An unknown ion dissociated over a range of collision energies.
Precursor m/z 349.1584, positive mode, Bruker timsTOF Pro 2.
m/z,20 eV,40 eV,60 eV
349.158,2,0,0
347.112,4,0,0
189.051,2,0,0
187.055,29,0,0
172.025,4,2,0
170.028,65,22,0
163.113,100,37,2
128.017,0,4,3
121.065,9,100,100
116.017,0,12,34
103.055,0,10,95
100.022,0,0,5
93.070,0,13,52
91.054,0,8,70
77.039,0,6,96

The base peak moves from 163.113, C11H15O+, at the lowest energy to 121.065, C8H9O+, at the highest.
{"adduct": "[M+H]+", "fragments": "170.028 C7H8NO2S+, 163.113 C11H15O+, 121.065 C8H9O+, 116.017 C4H6NOS+, 103.055 C8H7+, 93.070 C7H9+, 91.054 C7H7+, 77.039 C6H5+", "formula": "C18H24N2O3S", "smiles": "O(c1cccc(C(C)NC(=O)CCn2c(C)csc2=O)c1)C(C)C", "name": "3-(4-methyl-2-oxo-2,3-dihydro-1,3-thiazol-3-yl)-N-{1-[3-(propan-2-yloxy)phenyl]ethyl}propanamide"}
